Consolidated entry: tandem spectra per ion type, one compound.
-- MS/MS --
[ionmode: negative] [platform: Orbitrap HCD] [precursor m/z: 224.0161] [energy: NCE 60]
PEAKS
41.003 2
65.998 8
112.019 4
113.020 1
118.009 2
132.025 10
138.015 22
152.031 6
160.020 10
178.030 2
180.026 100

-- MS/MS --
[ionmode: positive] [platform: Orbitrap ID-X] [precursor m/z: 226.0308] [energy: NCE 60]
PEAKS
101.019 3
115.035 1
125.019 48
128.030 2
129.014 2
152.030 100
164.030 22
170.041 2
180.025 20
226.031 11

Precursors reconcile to 225.0234 from 224.0161 as [M-H]-; 225.0235 from 226.0308 as [M+H]+.
- Elemental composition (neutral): C10H5F2NO3
- Fragmentation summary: from the [M-H]- precursor, 180.026 C9H4F2NO-, 160.020 C9H3FNO-, 152.031 C8H4F2N-, 132.025 C8H3FN-
- Output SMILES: O=C(O)c1c[nH]c2cc(F)c(F)cc2c1=O
- Identified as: 6,7-difluoro-4-oxo-1,4-dihydroquinoline-3-carboxylic acid
